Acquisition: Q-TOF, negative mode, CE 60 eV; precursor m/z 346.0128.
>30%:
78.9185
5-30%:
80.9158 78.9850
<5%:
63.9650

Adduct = [M-H]-
Formula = C13H18BrNO3S
Smiles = CC(C)(NC(=O)CCS(C)(=O)=O)c1ccccc1Br
